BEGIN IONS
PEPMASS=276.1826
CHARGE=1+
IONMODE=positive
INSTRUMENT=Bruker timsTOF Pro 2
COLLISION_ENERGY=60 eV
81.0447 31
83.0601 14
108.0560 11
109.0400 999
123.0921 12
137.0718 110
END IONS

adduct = [M+H]+
formula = C14H21N5O
smiles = CCn1nc(C)cc1C(=O)NCC(C)Cn1cccn1
